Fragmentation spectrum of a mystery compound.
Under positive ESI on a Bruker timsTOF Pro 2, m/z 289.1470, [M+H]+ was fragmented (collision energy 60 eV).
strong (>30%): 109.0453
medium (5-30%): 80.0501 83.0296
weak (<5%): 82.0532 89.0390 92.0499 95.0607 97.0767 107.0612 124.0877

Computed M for [M+H]+: 289.1470 - 1.0073 = 288.1397
Note: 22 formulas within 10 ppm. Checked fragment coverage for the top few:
C12H18F2N4O2 -0.2 ppm, 100%
C15H17FN4O +3.8 ppm, 100%
C8H14F2N10 +9.1 ppm, 100%
Equally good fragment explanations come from C15H17FN4O and C8H14F2N10. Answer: C15H17FN4O, with +3.8 ppm error and RDBE 9.
My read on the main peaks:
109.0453 C7H6F+, loss of C8H12N4O; fluorobenzyl
82.0532 C4H6N2+, loss of C11H12FN2O
Spectrum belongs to 2-(2-fluorophenyl)-N-[5-(pyrrolidin-3-yl)-1H-pyrazol-4-yl]acetamide (C15H17FN4O); structure given as O=C(Cc1ccccc1F)Nc1cn[nH]c1C1CCNC1.
